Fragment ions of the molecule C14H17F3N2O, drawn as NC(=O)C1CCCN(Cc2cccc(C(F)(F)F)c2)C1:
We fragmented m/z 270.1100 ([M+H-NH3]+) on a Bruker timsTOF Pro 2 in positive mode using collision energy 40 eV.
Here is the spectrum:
+++ (30-100%): 159.041 [C8H6F3+] | ++ (5-30%): 139.035 [C8H5F2+], 270.106, 109.047
